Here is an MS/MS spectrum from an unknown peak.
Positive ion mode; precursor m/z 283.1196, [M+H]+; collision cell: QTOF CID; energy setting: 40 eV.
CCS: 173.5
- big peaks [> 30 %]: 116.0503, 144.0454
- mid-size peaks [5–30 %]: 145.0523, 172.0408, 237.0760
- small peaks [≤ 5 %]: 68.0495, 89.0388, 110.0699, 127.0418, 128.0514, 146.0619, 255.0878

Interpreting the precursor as [M+H]+ gives M = 283.1196 - 1.0073, i.e. 282.1123 Da.
10 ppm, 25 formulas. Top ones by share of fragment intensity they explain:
C8H14N10S -0.1 ppm, 92%
C12H15FN4O3 -1.8 ppm, 85%
C15H14N4O2 +2.3 ppm, 99%
C10H15ClN8 +5.3 ppm, 95%
C8H11FN10O +7.8 ppm, 99%
Tied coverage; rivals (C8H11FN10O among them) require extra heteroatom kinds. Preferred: C15H14N4O2, +2.3 ppm, RDBE 11.
Annotated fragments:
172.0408 C10H6NO2+, loss of C5H9N3
144.0454 C9H6NO+, loss of C6H9N3O
128.0514 C9H6N+, loss of C6H9N3O2
127.0418 C9H5N+, loss of C6H10N3O2
116.0503 C8H6N+, loss of C7H9N3O2
Bond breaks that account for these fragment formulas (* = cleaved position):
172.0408 *C(=O)c1cc(O)nc2ccccc12
144.0454 *c1cc(O)nc2ccccc12
128.0514 *c1cc(*)c2ccccc2n1
127.0418 *c1cc(*)c2ccccc2n1
What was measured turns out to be c1cccc2nc(O)cc(C(=O)Nc3cnn(CC)c3)c12, i.e. C15H14N4O2.
